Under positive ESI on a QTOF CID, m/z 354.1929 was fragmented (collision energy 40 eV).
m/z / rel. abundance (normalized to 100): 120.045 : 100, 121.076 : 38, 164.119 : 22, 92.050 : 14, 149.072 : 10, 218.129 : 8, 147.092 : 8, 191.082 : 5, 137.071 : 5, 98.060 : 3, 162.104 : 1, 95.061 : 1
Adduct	[M+H]+
Formula	C19H23N5O2
Name	6-methyl-N-{3-oxo-3-[4-(pyridin-2-yl)piperazin-1-yl]propyl}pyridine-3-carboxamide
Smiles	Cc1ccc(C(=O)NCCC(=O)N2CCN(c3ccccn3)CC2)cn1
